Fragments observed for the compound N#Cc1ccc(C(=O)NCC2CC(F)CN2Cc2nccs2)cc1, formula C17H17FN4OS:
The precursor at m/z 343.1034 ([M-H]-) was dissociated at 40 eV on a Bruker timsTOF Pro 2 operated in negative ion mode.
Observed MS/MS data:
up to 5% | 98.007 [C4H4NS-]; 98.009; 137.047; 145.066 [C10H9O-]; 159.055 [C9H7N2O-]; 165.049 [C8H9N2S-]; 171.057 [C10H7N2O-]; 178.048; 323.093
5 to 30% | 145.040 [C8H5N2O-]; 158.047
over 30% | 102.035 [C7H4N-]
